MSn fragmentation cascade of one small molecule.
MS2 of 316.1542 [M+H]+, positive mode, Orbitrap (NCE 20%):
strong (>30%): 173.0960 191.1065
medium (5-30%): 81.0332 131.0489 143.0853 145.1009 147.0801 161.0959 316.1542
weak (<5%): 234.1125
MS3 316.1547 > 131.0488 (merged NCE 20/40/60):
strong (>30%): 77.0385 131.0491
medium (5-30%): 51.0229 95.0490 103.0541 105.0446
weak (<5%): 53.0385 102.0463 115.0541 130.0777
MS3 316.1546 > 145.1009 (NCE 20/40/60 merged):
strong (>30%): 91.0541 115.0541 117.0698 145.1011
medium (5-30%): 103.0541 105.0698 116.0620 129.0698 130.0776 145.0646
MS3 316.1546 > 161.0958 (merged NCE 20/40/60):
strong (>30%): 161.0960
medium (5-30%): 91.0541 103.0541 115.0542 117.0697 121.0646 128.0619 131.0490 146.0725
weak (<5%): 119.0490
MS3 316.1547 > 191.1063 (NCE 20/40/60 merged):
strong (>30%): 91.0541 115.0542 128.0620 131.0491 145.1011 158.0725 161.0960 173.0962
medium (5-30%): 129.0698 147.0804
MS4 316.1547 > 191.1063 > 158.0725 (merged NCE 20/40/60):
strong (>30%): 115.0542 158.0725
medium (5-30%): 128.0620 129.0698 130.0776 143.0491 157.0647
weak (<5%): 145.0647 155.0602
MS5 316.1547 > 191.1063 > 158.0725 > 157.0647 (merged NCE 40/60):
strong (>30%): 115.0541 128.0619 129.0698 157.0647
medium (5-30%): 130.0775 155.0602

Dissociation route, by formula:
C18H22NO4+ -(C9H15NO3)-> C9H7O+
C18H22NO4+ -(C7H9NO4)-> C11H13+
C18H22NO4+ -(C7H9NO3)-> C11H13O+
C18H22NO4+ -(C6H7NO2)-> C12H15O2+ -(CH5O)-> C11H10O+ -(H)-> C11H9O+
- Elemental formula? C18H21NO4
- Deduced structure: COc1ccccc1C1(C(=O)NCc2ccco2)CCOCC1
